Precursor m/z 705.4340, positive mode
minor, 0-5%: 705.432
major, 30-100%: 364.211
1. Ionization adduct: [2M+Na]+
2. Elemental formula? C19H27N5O
3. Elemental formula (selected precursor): C38H54N10NaO2+
4. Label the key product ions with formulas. 364.211 C19H27N5NaO+
5. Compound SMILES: CCc1c(NC(=O)NC2CCCc3cccnc32)cnn1CC(C)C
6. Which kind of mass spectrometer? Bruker timsTOF Pro 2
7. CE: 20 eV
8. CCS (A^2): 280.2
